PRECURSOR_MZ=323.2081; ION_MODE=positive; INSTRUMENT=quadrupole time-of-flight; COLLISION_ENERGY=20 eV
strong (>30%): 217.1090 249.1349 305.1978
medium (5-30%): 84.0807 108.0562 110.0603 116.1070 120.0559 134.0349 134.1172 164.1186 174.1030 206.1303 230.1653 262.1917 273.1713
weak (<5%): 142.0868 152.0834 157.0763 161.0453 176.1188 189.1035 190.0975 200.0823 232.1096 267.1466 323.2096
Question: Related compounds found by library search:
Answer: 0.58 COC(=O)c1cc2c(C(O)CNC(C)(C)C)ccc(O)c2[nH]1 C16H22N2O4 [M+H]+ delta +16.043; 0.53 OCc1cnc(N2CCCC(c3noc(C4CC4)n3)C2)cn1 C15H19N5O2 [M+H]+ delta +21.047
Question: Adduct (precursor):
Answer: [M+H]+
Question: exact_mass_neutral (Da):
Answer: 322.2005
Question: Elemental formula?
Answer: C16H26N4O3
Question: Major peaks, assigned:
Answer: 305.1978 C16H25N4O2+; 249.1349 C12H17N4O2+; 217.1090 C11H13N4O+
Question: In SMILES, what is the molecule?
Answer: COCCC(C)(O)CNC(=O)Nc1cc(C#N)cn1C(C)(C)C
